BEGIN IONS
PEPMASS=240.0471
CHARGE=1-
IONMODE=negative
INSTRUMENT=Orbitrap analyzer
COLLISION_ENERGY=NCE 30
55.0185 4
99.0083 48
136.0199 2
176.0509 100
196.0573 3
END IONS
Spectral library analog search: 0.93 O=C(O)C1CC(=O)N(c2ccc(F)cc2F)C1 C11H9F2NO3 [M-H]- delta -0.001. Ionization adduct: [M-H]-. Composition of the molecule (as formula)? C11H9F2NO3. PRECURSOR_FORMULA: C11H8F2NO3-. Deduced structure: O=C(O)C1CC(=O)N(c2c(F)cccc2F)C1.
